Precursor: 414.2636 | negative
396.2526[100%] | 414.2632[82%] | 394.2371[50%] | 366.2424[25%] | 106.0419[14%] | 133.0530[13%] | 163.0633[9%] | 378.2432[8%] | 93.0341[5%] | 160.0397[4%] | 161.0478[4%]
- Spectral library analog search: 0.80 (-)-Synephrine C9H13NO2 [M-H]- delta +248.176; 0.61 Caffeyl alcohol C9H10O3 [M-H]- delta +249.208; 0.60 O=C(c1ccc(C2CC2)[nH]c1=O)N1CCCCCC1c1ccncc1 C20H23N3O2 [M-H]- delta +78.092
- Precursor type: [M-H]-
- How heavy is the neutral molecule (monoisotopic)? 415.2723
- Candidate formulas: C15H35F2N7O4 (-2.4 ppm), C23H36F3NO2 (+2.6 ppm), C25H37NO4 (-3.3 ppm), C13H37N9O4S (+4.7 ppm), C18H37N7O2S (-5.0 ppm); 19 CHNOPSFCl formulas within 5 ppm
- Composition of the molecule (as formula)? C25H37NO4
- Chemical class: Benzene and substituted derivatives / Benzyl alcohols
- Enter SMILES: c1(O)ccc(C(O)CNCCCCCCOCCCCc2ccccc2)cc1CO
- Common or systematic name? salmeterol
- Which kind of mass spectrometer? Orbitrap ID-X
- CE: merged NCE 20/30/60
